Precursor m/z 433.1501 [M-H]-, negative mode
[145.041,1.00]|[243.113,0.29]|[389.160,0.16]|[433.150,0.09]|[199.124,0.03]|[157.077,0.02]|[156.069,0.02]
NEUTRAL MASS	434.1590
FORMULA	C23H22N4O5
FRAGMENTS	389.160 C22H21N4O3-; 243.113 C14H15N2O2-; 199.124 C13H15N2-; 145.041 C8H5N2O-
CLASS	Benzodiazines
GROUPS	carboxylic acid; lactam; alcohol; secondary amine; benzene ring; pyrimidine
SMILES	CC1(C)NC2N(C1=O)c1ccccc1C2(O)CC(C(=O)O)n1cnc2ccccc2c1=O
NAME	Tryptoquivaline Q
INSTRUMENT	Orbitrap ID-X
COLLISION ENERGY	stepped or merged NCE 20/30/60
